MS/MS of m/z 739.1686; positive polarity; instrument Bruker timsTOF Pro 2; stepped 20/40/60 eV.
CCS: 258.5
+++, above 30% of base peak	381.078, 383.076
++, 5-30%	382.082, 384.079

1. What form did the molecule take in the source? [2M+Na]+
2. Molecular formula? C19H16ClFN2O2
3. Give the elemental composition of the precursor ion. C38H32Cl2F2N4NaO4+
